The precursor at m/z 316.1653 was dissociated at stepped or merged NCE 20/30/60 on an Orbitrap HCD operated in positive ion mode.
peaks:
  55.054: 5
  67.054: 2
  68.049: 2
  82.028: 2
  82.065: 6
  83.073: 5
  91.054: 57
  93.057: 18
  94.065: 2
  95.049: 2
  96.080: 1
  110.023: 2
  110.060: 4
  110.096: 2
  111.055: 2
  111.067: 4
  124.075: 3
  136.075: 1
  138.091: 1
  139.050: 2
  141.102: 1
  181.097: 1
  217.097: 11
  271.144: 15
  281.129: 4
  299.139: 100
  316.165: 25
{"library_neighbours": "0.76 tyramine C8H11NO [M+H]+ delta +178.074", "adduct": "[M+H]+", "formula": "C17H21N3O3", "fragments": "299.139 C17H19N2O3+, 93.057 C6H7N+, 91.054 C7H7+", "class": "Amino acids, peptides, and analogues", "groups": "amide, imide, tertiary amine, benzene ring, piperidine", "smiles": "NC(=O)C1CCN(C2CC(=O)N(Cc3ccccc3)C2=O)CC1"}
